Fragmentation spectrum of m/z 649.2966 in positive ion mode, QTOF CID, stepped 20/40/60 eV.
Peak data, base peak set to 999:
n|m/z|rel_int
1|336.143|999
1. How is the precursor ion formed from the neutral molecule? [2M+Na]+
2. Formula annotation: C16H19N5O2
3. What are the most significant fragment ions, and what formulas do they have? 336.143 C16H19N5NaO2+
